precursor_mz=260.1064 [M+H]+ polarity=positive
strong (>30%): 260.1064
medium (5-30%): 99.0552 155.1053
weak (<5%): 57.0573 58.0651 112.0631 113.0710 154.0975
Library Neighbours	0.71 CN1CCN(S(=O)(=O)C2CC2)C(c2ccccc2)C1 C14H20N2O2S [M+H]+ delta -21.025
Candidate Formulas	C10H17N3O3S (+0.2 ppm), C18H13NO (-2.3 ppm), C11H10FN7 (+3.7 ppm); 12 CHNOPSFCl formulas within 5 ppm
Formula	C10H17N3O3S
Rdbe	4
Smiles	CN1CC2CN(S(=O)(=O)C3CC3)CCN2C1=O
Instrument	Orbitrap ID-X
Collision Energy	20% (normalized)
